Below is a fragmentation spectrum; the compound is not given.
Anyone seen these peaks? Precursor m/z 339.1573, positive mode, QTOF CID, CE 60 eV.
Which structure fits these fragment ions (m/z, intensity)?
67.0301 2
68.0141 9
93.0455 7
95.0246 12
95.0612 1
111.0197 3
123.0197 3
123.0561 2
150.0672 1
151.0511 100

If [M+H]+ is correct, the neutral compound is 339.1573 - 1.0073 = 338.1500 Da.
Elemental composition C17H18N6O2 (+2.7 ppm, RDBE 12), picked from 55 formulas within 10 ppm.
Working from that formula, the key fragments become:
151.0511 C7H7N2O2+, loss of C10H12N4
123.0197 C5H3N2O2+, loss of C12H16N4
95.0246 C4H3N2O+, loss of C13H16N4O
93.0455 C5H5N2+, loss of C12H14N4O2
68.0141 C3H2NO+, loss of C14H17N5O
Bond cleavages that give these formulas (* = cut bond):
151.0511 *C(=O)c1cc2n(n1)CCCO2
Answer: C17H18N6O2, c1(C#N)ccnc(N2CCN(C(=O)c3cc4n(n3)CCCO4)CC2)c1
